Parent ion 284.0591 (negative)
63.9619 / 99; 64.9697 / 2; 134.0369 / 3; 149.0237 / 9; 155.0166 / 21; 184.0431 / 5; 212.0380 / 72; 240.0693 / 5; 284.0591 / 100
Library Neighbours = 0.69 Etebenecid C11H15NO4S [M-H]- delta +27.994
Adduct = [M-H]-
Formula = C12H15NO5S
Smiles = O=C(O)c1cccc(CS(=O)(=O)N2CCC(O)C2)c1
Instrument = Orbitrap ID-X
Collision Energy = merged NCE 20/30/60
